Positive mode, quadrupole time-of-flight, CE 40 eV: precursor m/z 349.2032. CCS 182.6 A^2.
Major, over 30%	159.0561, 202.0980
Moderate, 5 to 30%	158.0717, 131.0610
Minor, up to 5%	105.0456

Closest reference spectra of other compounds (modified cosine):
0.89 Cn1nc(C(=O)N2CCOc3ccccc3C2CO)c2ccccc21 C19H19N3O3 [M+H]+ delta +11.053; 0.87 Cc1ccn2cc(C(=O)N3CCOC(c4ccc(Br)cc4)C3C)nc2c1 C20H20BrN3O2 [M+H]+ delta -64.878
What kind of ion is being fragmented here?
[M+H]+
Neutral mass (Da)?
348.1950
Possible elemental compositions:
C21H24N4O (+2.6 ppm), C11H22F2N10O (+3.8 ppm), C16H24F4N4 (+6.4 ppm), C18H34ClO2P (-7.4 ppm); 32 CHNOPSFCl formulas within 10 ppm
Top-ranked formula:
C21H24N4O
Resolved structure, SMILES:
CCc1ccc(C2CNCCN2C(=O)c2nc(C)n3ccccc23)cc1
